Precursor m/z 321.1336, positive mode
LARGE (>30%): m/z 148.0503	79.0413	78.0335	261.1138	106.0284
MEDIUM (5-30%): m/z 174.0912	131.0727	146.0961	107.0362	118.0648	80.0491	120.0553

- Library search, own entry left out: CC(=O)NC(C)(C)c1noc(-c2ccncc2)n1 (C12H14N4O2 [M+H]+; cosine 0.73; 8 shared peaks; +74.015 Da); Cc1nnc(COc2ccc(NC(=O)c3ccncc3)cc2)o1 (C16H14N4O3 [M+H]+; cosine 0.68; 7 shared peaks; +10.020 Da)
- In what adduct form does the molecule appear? [M+H]+
- Which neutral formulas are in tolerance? C10H20N6O4S (-1.1 ppm), C18H16N4O2 (-3.1 ppm), C12H21ClF4N2O (-4.8 ppm); 26 CHNOPSFCl formulas within 5 ppm
- Deduce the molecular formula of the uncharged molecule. C18H16N4O2
- Elemental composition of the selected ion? C18H17N4O2+
- Formula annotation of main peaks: 261.1138 C16H13N4+; 174.0912 C11H12NO+; 148.0503 C7H6N3O+; 146.0961 C10H12N+; 131.0727 C9H9N+; 118.0648 C8H8N+; 79.0413 C5H5N+; 78.0335 C5H4N+
- Molecular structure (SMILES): Cc1cccc(N2CC(c3noc(-c4ccncc4)n3)CC2=O)c1
- Instrument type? Orbitrap ID-X
- CE: NCE 60
